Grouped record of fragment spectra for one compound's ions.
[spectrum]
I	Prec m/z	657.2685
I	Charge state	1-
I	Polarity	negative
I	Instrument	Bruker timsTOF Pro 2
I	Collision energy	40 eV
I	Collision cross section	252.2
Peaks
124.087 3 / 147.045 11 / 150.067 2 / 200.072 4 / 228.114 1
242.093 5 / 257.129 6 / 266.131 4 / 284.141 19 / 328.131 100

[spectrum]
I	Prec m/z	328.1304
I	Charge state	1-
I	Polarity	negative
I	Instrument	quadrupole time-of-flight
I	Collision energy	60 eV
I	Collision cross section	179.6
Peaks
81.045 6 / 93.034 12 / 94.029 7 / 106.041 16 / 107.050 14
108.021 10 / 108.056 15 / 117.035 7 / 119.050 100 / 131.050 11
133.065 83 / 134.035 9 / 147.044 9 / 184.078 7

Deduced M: 329.1379 from 657.2685 as [2M-H]-, 329.1377 from 328.1304 as [M-H]-.
Suggest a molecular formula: C17H19N3O4. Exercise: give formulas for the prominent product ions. from the [2M-H]- precursor, 328.131 C17H18N3O4-; 284.141 C16H18N3O2-; 266.131 C16H16N3O-; 242.093 C13H12N3O2-; 147.045 C9H7O2-. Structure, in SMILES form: CC(C)(C(=O)O)n1cc(NC(=O)C2COc3ccccc3C2)cn1.
